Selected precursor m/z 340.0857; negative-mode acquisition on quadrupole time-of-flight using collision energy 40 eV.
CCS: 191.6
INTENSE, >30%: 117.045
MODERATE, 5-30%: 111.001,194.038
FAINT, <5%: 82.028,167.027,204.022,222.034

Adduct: [M-H]-
Neutral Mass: 341.0931
Formula: C18H16ClN3O2
Rdbe: 12
Groups: amide, nitrile, benzene ring, aryl chloride
Name: 4-[(4-chlorophenyl)formamido]-N-(3-cyanophenyl)butanamide
Smiles: N#Cc1cccc(NC(=O)CCCNC(=O)c2ccc(Cl)cc2)c1
